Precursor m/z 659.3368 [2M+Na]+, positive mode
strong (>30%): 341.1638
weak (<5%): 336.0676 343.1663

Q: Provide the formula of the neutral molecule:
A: C18H23FN2O2
Q: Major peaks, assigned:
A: 341.1638 C18H23FN2NaO2+
Q: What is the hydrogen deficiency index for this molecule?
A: 8
Q: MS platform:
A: Bruker timsTOF Pro 2
Q: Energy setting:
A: 40 eV
Q: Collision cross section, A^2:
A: 249.1
